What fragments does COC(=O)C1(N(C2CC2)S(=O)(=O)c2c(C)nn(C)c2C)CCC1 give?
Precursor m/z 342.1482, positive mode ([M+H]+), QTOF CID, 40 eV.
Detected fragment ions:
Major [above 30% of base peak]: 110.0843 [C6H10N2+] / 173.0384 / 175.0539 [C6H11N2O2S+]. Moderate [5-30%]: 80.0502 [C5H6N+] / 81.0580 [C5H7N+] / 82.0657 [C5H8N+] / 108.0813 [C7H10N+] / 109.0527 [C6H7NO+] / 109.0771 [C6H9N2+] / 113.0600 [C6H9O2+] / 125.0715 / 157.0435 [C6H9N2OS+]. Minor [below 5%]: 81.0343 [C5H5O+] / 94.0656 [C6H8N+] / 95.0609 [C5H7N2+] / 129.0487 [C5H9N2S+].
